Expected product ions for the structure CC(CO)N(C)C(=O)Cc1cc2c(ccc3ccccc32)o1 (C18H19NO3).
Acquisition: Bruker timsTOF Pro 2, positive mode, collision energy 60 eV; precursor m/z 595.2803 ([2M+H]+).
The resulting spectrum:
90.092:17 181.065:100 209.061:6 239.096:8 267.102:7 298.145:13
CCS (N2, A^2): 225.7
